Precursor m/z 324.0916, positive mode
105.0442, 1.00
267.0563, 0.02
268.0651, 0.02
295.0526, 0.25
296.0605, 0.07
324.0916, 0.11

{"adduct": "[M+H]+", "formula": "C16H13N5OS", "precursor_ion": "C16H14N5OS+", "smiles": "CCOc1ccccc1-c1nn2c(-c3ccncc3)nnc2s1", "instrument": "Orbitrap ID-X", "collision_energy": "45% (normalized)"}
